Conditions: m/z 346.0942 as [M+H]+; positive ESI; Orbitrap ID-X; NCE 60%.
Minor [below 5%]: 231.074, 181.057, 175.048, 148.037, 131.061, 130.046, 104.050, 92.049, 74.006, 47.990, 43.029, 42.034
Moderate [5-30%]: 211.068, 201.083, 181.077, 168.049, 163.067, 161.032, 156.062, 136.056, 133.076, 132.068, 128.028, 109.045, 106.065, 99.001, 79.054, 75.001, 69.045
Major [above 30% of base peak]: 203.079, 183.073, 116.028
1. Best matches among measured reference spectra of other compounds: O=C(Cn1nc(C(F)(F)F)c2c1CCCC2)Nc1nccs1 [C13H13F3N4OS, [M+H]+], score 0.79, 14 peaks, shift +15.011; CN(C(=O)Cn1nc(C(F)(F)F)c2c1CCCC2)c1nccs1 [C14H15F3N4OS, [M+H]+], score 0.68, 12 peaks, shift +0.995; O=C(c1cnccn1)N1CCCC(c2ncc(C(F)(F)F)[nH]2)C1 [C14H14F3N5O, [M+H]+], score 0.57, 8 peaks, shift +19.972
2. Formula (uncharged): C13H14F3N5OS
3. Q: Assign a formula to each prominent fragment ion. 203.079 C9H10F3N2+; 183.073 C9H9F2N2+; 163.067 C9H8FN2+; 156.062 C8H8F2N+; 116.028 C3H6N3S+
4. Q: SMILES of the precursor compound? Cc1nnc(NC(=O)Cn2nc(C(F)(F)F)c3c2CCCC3)s1
